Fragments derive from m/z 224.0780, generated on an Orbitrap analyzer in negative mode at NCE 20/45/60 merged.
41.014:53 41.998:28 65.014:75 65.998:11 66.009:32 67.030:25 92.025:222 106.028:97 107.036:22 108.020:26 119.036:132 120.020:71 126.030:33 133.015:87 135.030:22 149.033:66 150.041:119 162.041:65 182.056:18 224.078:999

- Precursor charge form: [M-H]-
- Candidate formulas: C7H15NO7 (+1.9 ppm), C8H19NO2S2 (-2.0 ppm), C6H13F2N5S (-3.1 ppm), C8H14ClF2N3 (+3.8 ppm), C8H11N5O3 (-4.1 ppm)
- Assigned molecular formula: C8H11N5O3
- Interpreted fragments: 162.041 C6H4N5O-, 150.041 C5H4N5O-, 149.033 C5H3N5O-, 133.015 C5HN4O-, 120.020 C5H2N3O-, 119.036 C5H3N4-, 106.028 C4H2N4-
- Anyone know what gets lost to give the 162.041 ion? C2H6O2
- State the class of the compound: Imidazopyrimidines / Purines and purine derivatives
- Assign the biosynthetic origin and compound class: Alkaloids / Pseudoalkaloids / pteridine alkaloids
- What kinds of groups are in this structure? alcohol, imidazole, pyrimidine
- Which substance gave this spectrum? acyclovir
- SMILES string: Nc1nc(=O)c2ncn(COCCO)c2[nH]1
- In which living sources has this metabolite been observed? Epicoccum nigrum
